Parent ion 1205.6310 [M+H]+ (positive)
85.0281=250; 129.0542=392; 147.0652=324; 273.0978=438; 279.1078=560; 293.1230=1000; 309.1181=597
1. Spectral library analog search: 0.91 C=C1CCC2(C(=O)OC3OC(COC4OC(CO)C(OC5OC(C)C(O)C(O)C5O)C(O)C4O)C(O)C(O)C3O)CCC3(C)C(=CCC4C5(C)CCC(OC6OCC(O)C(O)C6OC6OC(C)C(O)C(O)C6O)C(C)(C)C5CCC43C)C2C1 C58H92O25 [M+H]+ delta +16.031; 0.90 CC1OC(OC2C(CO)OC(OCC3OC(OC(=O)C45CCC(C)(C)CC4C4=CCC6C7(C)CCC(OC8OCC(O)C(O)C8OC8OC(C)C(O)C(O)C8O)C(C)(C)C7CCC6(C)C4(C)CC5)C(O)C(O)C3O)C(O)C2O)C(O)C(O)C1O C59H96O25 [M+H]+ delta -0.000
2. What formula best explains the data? C59H96O25
3. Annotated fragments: 309.1181 C12H21O9+, 293.1230 C12H21O8+, 279.1078 C11H19O8+, 273.0978 C12H17O7+, 129.0542 C6H9O3+
4. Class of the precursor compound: Lipids and lipid-like molecules > Prenol lipids
5. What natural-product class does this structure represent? Terpenoids; Triterpenoids; Lupane triterpenoids
6. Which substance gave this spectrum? Cussosaponin C
7. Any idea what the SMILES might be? C=C(C)C1CCC2(C(=O)OC3OC(COC4OC(CO)C(OC5OC(C)C(O)C(O)C5O)C(O)C4O)C(O)C(O)C3O)CCC3(C)C(CCC4C5(C)CCC(OC6OCC(O)C(O)C6OC6OC(C)C(O)C(O)C6O)C(C)(C)C5CCC43C)C12
8. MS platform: Orbitrap ID-X
9. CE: 15% (normalized)
